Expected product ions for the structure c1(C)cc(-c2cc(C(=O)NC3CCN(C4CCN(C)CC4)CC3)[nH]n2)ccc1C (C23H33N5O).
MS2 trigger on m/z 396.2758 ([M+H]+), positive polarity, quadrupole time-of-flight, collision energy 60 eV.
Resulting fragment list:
s (>30%)	98.0971
m (5-30%)	70.0658 96.0812 199.0872
w (<5%)	82.0657 83.0732 198.1032
CCS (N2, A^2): 211.3
